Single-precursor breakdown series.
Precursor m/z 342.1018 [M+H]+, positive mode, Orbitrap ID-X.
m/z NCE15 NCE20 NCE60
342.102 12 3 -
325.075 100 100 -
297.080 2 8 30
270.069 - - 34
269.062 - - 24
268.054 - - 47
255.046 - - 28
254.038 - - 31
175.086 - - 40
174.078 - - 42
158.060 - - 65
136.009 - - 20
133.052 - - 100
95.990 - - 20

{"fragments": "325.075 C16H13N4O2S+; 297.080 C15H13N4OS+; 268.054 C14H10N3OS+; 254.038 C13H8N3OS+; 175.086 C10H11N2O+; 158.060 C10H8NO+; 136.009 C6H4N2S+; 95.990 C4H2NS+", "formula": "C16H15N5O2S", "smiles": "O=C(N)CSc1ccc(-n2nccc2-c2ccc(OC)cc2)nn1"}
